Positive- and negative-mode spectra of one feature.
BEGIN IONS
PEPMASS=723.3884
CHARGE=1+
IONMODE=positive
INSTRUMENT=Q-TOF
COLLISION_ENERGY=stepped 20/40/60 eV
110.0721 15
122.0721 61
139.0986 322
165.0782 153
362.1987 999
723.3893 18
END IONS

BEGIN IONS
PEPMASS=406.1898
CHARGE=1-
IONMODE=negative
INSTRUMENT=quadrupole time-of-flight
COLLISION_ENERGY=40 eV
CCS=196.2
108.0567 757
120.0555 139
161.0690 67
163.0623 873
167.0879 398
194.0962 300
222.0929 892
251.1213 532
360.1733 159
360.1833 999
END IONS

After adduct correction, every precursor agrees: 361.1906 from 723.3884 as [2M+H]+, 361.1916 from 406.1898 as [M+HCOO]-.
1. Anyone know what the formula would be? C21H23N5O
2. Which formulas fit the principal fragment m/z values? from the [M+HCOO]- precursor, 360.1833 C21H22N5O-; 251.1213 C16H15N2O-; 222.0929 C15H12NO-; 163.0623 C7H7N4O-; 108.0567 C5H6N3-
3. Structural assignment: Cc1cccc(-c2cccc(CNC(=O)NCc3nnc4n3CCC4)c2)c1
